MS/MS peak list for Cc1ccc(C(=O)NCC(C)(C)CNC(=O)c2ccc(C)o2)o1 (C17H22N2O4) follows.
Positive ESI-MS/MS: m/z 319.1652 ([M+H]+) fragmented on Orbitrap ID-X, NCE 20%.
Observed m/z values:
dominant, 30-100% at m/z 109.028 [C6H5O2+] / 194.117 [C11H16NO2+] / 237.124 [C12H17N2O3+].
intermediate, 5-30% at m/z 193.133 [C11H17N2O+] / 319.166 [C17H23N2O4+].
